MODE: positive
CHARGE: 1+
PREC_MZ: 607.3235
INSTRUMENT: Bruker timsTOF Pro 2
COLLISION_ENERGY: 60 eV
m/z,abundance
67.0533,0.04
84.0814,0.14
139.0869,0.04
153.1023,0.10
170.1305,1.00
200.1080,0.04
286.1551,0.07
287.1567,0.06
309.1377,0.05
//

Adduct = [2M+H]+
Formula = C16H21N3O3
Fragments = 286.1551 C16H20N3O2+, 200.1080 C13H14NO+, 170.1305 C8H16N3O+, 153.1023 C8H13N2O+, 139.0869 C7H11N2O+, 84.0814 C5H10N+, 67.0533 C5H7+
Smiles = c1(CC(=O)N2CCC(N3CCNC3=O)CC2)ccccc1O
